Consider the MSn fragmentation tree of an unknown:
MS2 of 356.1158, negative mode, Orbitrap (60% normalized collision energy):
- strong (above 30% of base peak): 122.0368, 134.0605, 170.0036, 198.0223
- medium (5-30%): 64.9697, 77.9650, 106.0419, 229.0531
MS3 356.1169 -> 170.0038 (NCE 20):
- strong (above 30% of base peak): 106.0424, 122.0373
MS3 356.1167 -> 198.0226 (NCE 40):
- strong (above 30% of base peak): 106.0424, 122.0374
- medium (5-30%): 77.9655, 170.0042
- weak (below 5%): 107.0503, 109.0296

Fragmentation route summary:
C16H22NO6S- -(C9H16NO3)-> C7H6O3S-
C16H22NO6S- -(C8H14O3)-> C8H8NO3S-
Adduct: [M-H]-
Formula: C16H23NO6S
Smiles: COCCOc1ccc(S(=O)(=O)N2CCCC(C(=O)O)C2)cc1C
